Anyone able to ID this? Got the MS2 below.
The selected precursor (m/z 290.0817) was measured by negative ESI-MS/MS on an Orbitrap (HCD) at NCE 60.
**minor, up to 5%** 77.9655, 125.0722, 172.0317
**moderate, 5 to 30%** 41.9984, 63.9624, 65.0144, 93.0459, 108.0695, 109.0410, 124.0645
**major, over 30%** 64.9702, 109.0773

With [M-H]- as the ion type, we get M = 290.0817 + 1.0073 = 291.0890.
Candidates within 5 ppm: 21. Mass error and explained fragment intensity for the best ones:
C10H17N3O5S +0.3 ppm, 100%
C8H11F2N7O3 -0.6 ppm, 75%
C13H14ClN5O +1.0 ppm, 74%
C12H14N5O2P +1.6 ppm, 74%
C11H10FN7O2 +3.4 ppm, 75%
Evidence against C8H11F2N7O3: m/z 64.9702 is matched only by HO2S- from C10H17N3O5S.
Consensus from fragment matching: C10H17N3O5S (+0.3 ppm error, RDBE 4).
Peak-by-peak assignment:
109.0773 C6H9N2-, loss of C4H7NO5S
108.0695 C6H8N2-, loss of C4H8NO5S
93.0459 C5H5N2-, loss of C5H11NO5S
65.0144 C3HN2-, loss of C7H15NO5S
64.9702 HO2S-, loss of C10H15N3O3
Compound: COCC(NS(=O)(=O)c1cnc(C(C)C)[nH]1)C(=O)O; Formula: C10H17N3O5S
